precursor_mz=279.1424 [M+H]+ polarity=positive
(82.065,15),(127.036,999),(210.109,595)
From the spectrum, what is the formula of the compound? C14H16F2N4. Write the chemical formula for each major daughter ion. 210.109 C12H14F2N+; 127.036 C7H5F2+. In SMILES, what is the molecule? Fc1cccc(F)c1CN1CCCCC1c1nc[nH]n1. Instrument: Bruker timsTOF Pro 2. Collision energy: 40 eV. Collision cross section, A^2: 156.4.
